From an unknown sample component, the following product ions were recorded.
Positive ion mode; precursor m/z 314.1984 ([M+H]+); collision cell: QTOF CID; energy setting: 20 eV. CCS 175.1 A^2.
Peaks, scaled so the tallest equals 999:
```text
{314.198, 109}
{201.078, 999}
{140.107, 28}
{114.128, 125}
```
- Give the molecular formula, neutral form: C17H23N5O
- Substructure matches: urea, pyridine, pyrazole, long alkyl chain
- Write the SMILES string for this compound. O=C(Nc1ccnn1Cc1ccccn1)N1CCCCCCC1
